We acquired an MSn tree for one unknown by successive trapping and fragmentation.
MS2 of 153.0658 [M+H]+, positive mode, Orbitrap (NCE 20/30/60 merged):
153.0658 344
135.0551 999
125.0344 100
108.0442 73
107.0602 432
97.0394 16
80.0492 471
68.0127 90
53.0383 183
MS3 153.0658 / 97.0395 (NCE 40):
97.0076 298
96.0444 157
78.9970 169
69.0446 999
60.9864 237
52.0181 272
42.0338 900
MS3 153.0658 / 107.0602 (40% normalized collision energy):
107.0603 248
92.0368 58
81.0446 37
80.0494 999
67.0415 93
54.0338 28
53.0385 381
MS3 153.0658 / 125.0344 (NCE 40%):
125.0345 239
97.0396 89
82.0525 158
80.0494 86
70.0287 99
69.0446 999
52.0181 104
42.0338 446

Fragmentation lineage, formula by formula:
C7H9N2O2+, minus C3H4O gives C4H5N2O+
C7H9N2O2+, minus CH2O2 gives C6H7N2+
C7H9N2O2+, minus C2H4 gives C5H5N2O2+
{"formula": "C7H8N2O2", "smiles": "O=C(O)c1cn[nH]c1C1CC1"}
